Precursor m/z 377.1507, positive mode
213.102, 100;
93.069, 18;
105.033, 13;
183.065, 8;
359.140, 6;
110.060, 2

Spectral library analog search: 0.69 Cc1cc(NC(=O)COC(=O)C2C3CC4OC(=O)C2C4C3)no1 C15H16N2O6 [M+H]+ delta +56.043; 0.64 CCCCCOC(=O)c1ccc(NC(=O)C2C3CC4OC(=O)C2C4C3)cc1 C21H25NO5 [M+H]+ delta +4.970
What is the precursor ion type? [M+H]+
Molecular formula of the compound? C22H20N2O4
Parent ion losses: H2O (water) to 359.140
In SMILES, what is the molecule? O=C(Nc1cccc(NC(=O)C2C3CC4OC(=O)C2C4C3)c1)c1ccccc1
Instrument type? Orbitrap ID-X
Collision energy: NCE 30%
